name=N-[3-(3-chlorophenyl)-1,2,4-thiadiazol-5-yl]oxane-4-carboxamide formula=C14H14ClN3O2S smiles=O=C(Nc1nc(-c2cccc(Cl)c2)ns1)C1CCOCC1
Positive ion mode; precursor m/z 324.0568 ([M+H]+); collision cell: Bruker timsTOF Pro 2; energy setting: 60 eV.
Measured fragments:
75.0017:12 85.0649:2 102.0339:2 111.0003:4 137.0032:29 138.0110:87 169.9829:100 212.0047:6
Collision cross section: 175.2
